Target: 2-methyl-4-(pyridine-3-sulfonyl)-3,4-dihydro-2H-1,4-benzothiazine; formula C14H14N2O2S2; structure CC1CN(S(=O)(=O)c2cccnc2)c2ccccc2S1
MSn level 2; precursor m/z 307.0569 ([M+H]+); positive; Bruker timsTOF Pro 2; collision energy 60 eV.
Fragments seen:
mz: 77.0388 | rel: 0.03
mz: 79.0416 | rel: 1.00
mz: 96.0447 | rel: 0.04
mz: 104.0503 | rel: 0.03
mz: 109.0105 | rel: 0.07
mz: 116.0498 | rel: 0.03
mz: 117.0579 | rel: 0.17
mz: 130.0655 | rel: 0.46
mz: 136.0220 | rel: 0.21
mz: 148.0217 | rel: 0.08
mz: 149.0297 | rel: 0.54
mz: 151.0249 | rel: 0.03
Collision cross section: 164.1
